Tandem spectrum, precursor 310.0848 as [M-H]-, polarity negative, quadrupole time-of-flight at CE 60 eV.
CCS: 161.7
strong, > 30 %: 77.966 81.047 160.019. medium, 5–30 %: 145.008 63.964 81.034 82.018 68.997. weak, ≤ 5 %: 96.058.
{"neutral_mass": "311.0915", "precursor_ion": "C11H15F3N3O2S-", "fragments": "160.019 C4H6N3O2S-, 145.008 C4H5N2O2S-, 77.966 NO2S-, 68.997 CF3-, 63.964 O2S-", "formula": "C11H16F3N3O2S", "rdbe": "4", "groups": "sulfonamide, pyrazole, trifluoromethyl", "smiles": "Cn1nccc1S(=O)(=O)NC1CCCC(C(F)(F)F)C1"}
